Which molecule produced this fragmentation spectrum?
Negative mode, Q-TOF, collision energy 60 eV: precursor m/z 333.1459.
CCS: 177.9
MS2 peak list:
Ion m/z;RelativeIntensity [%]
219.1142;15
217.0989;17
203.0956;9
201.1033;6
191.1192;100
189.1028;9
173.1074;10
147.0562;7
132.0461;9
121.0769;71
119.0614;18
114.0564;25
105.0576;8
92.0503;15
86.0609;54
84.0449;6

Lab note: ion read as [M-H]-, so M = 333.1459 + 1.0073 = 334.1532 Da.
Formula: C17H22N2O5, +0.9 ppm, RDBE 8 (one of 50 candidates at 10 ppm).
Proposed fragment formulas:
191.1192 C11H15N2O-, loss of C6H6O4
121.0769 C7H9N2-, loss of C10H12O5
119.0614 C7H7N2-, loss of C10H14O5
114.0564 C5H8NO2-, loss of C12H13NO3
86.0609 C4H8NO-, loss of C13H13NO4
Everything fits CC(C)(C(=O)O)C(=O)NCc1cccc(NC(=O)C2CCCO2)c1, a C17H22N2O5 molecule.
